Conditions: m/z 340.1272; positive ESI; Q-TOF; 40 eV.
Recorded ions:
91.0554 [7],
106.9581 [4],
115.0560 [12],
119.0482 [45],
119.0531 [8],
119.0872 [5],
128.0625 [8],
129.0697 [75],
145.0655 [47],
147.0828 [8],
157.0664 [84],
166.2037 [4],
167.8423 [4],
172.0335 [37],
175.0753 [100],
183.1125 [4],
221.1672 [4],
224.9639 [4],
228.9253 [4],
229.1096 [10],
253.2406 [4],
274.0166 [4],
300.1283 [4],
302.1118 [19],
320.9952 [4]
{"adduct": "[M+H]+", "formula": "C16H16F3N3O2", "smiles": "Cn1ncc(NC(=O)c2cccc(C3CCOC3)c2)c1C(F)(F)F"}
